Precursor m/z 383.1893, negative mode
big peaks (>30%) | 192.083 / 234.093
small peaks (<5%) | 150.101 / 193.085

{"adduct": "[M-H]-", "formula": "C21H25FN4O2", "smiles": "C1CC1N1C(=O)CCC(C(=O)NCc2ccc(F)c(C)c2)C1c1ccnn1C", "instrument": "Bruker timsTOF Pro 2", "collision_energy": "40 eV", "ccs": "197.5"}
